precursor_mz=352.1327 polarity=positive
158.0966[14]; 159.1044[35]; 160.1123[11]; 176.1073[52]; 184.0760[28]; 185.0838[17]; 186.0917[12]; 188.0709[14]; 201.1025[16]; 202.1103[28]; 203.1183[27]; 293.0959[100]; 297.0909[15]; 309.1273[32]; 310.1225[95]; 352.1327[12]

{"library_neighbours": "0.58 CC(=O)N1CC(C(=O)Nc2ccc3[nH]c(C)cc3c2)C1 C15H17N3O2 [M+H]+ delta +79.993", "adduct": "[M+H]+", "formula": "C16H21N3O4S", "precursor_ion": "C16H22N3O4S+", "neutral_losses": "C2H2O (ketene) to 310.1225", "groups": "amide; sulfonamide; benzene ring", "smiles": "CCNS(=O)(=O)c1cc(-c2c(CC)noc2NC(C)=O)ccc1C", "name": "N-{3-ETHYL-4-[3-(ETHYLSULFAMOYL)-4-METHYLPHENYL]-1,2-OXAZOL-5-YL}ACETAMIDE", "instrument": "Orbitrap ID-X", "collision_energy": "NCE 20"}
